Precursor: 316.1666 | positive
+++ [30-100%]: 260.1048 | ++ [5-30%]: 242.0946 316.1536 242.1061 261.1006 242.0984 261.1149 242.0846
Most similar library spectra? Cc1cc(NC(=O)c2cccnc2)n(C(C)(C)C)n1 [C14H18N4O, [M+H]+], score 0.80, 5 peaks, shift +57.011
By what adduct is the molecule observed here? [M+H]+
Give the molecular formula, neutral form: C17H21N3O3
Q: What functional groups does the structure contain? ester; amide; benzene ring; pyrazole
Compound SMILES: O(C(=O)c1cccc(CNC(=O)c2ccnn2C)c1)C(C)(C)C
Instrument: Bruker timsTOF Pro 2
CE: 20 eV
Collision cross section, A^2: 260.7
